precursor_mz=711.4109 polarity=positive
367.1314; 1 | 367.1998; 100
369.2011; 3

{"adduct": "[2M+Na]+", "formula": "C20H28N2O3", "instrument": "Bruker timsTOF Pro 2", "collision_energy": "40 eV", "ccs": "267.9"}
